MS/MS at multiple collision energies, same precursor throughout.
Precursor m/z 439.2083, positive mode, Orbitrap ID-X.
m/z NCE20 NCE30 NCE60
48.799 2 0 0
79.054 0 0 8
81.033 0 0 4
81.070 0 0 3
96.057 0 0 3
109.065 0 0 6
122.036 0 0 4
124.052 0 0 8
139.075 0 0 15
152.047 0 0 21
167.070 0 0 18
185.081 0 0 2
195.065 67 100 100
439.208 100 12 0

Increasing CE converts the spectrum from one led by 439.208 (C22H27N6O4+) to one led by 195.065 (C10H11O4+).
1. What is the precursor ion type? [M+H]+
2. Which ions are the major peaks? 195.065 C10H11O4+; 167.070 C9H11O3+; 152.047 C8H8O3+; 139.075 C8H11O2+
3. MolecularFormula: C22H26N6O4
4. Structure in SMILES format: COc1cc(C(=O)N2CC3CN(c4ncnc5c4ncn5C)CC3C2)cc(OC)c1OC
